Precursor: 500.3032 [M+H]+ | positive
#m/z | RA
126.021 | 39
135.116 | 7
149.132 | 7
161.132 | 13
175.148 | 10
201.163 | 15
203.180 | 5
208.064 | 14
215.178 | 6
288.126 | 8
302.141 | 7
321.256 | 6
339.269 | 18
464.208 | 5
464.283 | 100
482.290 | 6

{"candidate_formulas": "C23H43F2NO8 (+0.5 ppm), C26H45NO6S (-1.7 ppm), C25H43FN3O4P (-3.2 ppm); 53 CHNOPSFCl formulas within 5 ppm", "formula": "C26H45NO6S", "fragments": "464.283 C26H42NO4S+; 339.269 C24H35O+; 288.126 C13H22NO4S+; 208.064 C7H14NO4S+; 201.163 C15H21+; 175.148 C13H19+; 161.132 C12H17+; 126.021 C2H8NO3S+", "neutral_losses": "H4O2 (two waters) to 464.283", "np_class": "Terpenoids > Steroids", "groups": "amide; alcohol; sulfonic acid; steroid-type tetracycle", "smiles": "CC(CCC(=O)NCCS(=O)(=O)O)C1CCC2C3CCC4CC(O)CCC4(C)C3CC(O)C12C", "name": "Taurodeoxycholic acid", "instrument": "Orbitrap ID-X", "collision_energy": "20% (normalized)"}
